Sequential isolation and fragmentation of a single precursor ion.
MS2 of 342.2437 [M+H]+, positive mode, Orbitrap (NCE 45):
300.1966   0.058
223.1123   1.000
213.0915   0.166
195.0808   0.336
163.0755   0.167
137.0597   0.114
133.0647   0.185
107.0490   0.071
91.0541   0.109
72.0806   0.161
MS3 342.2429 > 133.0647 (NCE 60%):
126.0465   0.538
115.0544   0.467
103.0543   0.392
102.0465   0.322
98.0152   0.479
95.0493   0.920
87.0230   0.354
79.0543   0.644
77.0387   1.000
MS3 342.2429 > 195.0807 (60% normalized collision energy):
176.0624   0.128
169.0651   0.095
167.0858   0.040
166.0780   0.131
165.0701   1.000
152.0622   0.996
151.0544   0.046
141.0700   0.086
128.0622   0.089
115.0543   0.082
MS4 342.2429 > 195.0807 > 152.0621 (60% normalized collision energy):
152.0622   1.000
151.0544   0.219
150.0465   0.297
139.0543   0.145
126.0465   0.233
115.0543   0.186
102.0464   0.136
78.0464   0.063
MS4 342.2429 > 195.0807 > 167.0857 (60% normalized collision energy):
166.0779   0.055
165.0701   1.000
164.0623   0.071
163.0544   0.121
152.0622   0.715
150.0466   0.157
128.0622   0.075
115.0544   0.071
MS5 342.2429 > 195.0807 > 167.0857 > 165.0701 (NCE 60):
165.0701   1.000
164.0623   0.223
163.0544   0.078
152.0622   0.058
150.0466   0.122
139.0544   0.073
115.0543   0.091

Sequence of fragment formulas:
C22H32NO2+ -(C13H23NO)-> C9H9O+
C22H32NO2+ -(C8H21NO)-> C14H11O+ -(C2H3O)-> C12H8+
C22H32NO2+ -(C8H21NO)-> C14H11O+ -(CO)-> C13H11+ -(H2)-> C13H9+
- Which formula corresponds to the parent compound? C22H31NO2
- Translate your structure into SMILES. CC(C)N(CCC(c1ccccc1)c1cc(CO)ccc1O)C(C)C
- What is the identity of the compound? Desfesoterodine
